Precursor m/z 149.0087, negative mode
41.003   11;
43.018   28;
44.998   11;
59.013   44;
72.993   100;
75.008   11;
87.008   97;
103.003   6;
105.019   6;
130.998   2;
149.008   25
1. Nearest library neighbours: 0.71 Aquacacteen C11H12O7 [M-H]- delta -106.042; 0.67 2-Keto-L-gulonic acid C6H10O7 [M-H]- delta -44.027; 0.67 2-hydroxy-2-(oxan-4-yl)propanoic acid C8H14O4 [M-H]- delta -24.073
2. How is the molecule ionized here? [M-H]-
3. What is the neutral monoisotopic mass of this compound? 150.0164
4. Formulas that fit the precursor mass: C4H6O6 (-3.1 ppm)
5. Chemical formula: C4H6O6
6. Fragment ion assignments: 105.019 C3H5O4-, 87.008 C3H3O3-, 75.008 C2H3O3-, 72.993 C2HO3-, 59.013 C2H3O2-, 44.998 CHO2-, 43.018 C2H3O-, 41.003 C2HO-
7. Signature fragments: 59.013 = acetate or sugar cross-ring ion
8. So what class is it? Organooxygen compounds / Carbohydrates and carbohydrate conjugates
9. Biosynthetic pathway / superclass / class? Fatty acids; Fatty Acids and Conjugates
10. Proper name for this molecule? Tartaric acid
11. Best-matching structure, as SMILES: O=C(O)C(O)C(O)C(=O)O
12. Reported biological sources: Punica granatum, Vitis vinifera and 4 more
13. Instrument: Orbitrap ID-X
14. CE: NCE 30%
